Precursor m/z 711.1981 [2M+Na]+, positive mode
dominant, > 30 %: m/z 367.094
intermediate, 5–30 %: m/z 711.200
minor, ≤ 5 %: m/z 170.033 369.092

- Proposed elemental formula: C17H17ClN4O2
- Instrument: Bruker timsTOF Pro 2
- Which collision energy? stepped 20/40/60 eV
- Collision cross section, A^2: 290.7
